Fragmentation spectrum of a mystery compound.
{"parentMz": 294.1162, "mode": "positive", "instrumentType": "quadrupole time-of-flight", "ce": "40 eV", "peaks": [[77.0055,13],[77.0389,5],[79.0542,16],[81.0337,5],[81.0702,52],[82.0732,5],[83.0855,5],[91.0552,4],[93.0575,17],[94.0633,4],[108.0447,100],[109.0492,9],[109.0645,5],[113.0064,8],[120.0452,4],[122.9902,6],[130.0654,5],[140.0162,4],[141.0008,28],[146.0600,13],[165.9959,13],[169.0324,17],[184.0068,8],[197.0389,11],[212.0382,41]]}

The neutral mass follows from [M+H]+ as 294.1162 - 1.0073 = 293.1089 Da.
There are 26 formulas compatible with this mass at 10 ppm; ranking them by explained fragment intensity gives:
C8H16FN7O2S +6.5 ppm, 94%
C15H19NO3S +1.2 ppm, 93%
C8H19N7OS2 -1.1 ppm, 88%
Coverage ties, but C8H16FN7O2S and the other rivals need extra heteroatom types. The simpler C15H19NO3S is right (+1.2 ppm; RDBE 7).
The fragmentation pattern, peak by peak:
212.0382 C9H10NO3S+, loss of C6H10
169.0324 C8H9O2S+, loss of C7H11NO
141.0008 C6H5O2S+, loss of C9H15NO
108.0447 C6H6NO+, loss of C9H14O2S
81.0702 C6H9+, loss of C9H11NO3S
Each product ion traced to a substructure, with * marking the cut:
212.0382 *C(=O)Nc1ccc(S(=O)(=O)CC)cc1
169.0324 *c1ccc(S(=O)(=O)CC)cc1
141.0008 *c1ccc(S(*)(=O)=O)cc1
81.0702 *C1CC=CCC1
Correct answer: CCS(=O)(=O)c1ccc(NC(=O)C2CC=CCC2)cc1 with formula C15H19NO3S
